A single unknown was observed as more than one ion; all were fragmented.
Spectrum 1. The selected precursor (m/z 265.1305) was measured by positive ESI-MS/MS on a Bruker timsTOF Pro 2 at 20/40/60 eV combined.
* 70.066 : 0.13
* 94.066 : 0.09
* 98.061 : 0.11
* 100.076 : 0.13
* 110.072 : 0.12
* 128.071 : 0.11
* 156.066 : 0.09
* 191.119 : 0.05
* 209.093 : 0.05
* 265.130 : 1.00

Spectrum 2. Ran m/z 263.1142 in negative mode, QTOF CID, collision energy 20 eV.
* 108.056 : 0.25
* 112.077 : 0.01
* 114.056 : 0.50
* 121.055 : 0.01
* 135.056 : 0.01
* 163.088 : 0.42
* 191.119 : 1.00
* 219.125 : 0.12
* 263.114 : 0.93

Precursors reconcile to 264.1232 from 265.1305 as [M+H]+, 264.1215 from 263.1142 as [M-H]-.
1. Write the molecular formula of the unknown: C12H16N4O3
2. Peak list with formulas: from the [M+H]+ precursor, 128.071 C6H10NO2+, 110.072 C5H8N3+, 100.076 C5H10NO+, 98.061 C5H8NO+, 70.066 C4H8N+
3. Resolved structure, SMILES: O=C(O)C1CCCN1C(=O)Cn1cc(C2CC2)nn1
